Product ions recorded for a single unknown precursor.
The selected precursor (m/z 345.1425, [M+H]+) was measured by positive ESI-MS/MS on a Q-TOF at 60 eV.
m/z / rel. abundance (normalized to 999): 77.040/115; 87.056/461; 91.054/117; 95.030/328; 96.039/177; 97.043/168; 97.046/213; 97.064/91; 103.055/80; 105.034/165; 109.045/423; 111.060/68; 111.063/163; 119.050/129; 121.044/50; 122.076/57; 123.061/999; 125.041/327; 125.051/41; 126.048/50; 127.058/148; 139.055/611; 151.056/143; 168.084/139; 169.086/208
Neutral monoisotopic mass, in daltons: 344.1348. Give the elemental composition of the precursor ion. C16H20F3N2O3+. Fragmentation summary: 139.055 C8H8FO+, 123.061 C5H9F2O+, 109.045 C7H6F+, 95.030 C6H4F+, 87.056 C3H7N2O+. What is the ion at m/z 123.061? C5H9F2O+. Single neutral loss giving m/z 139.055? C8H12F2N2O2. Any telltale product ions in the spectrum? 109.045 = fluorobenzyl, 91.054 = benzyl/tropylium. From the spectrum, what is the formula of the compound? C16H19F3N2O3. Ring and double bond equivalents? 7. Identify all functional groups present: urea; benzene ring; aryl fluoride. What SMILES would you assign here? O=C(NC1CCC(OC(F)F)C1)N1CCOc2cc(F)ccc2C1. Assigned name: N-[3-(difluoromethoxy)cyclopentyl]-8-fluoro-2,3,4,5-tetrahydro-1,4-benzoxazepine-4-carboxamide.
